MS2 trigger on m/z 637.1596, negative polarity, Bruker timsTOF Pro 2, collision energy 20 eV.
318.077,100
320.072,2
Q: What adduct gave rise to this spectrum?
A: [2M-H]-
Q: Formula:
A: C14H14ClN5O2
